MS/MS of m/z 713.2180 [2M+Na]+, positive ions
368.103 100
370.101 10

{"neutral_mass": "345.1147", "formula": "C17H19N3O3S", "instrument": "Bruker timsTOF Pro 2", "collision_energy": "20/40/60 eV combined", "ccs": "271.7"}
